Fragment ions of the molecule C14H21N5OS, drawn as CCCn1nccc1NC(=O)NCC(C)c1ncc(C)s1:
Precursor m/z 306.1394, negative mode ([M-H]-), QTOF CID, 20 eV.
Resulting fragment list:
strong (>30%): 124.088 [C6H10N3-]
medium (5-30%): 82.041 [C3H4N3-] 167.094 [C7H11N4O-]
weak (<5%): 167.091
